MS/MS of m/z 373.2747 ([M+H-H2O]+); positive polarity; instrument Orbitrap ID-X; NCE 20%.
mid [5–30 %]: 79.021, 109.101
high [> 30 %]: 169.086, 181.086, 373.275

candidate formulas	C25H34N4 (-0.9 ppm), C24H38O4 (+2.5 ppm), C22H43FS2 (-2.6 ppm), C12H33F3N10O (-2.8 ppm); 11 CHNOPSFCl formulas within 5 ppm
formula	C24H38O4
np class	Terpenoids > Meroterpenoids > Prenyl quinone meroterpenoids
smiles	COC1=C(OC)C(O)C(CC=C(C)CCC=C(C)CCC=C(C)C)C(C)C1=O
name	antroquinonol
reported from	Taiwanofungus camphoratus
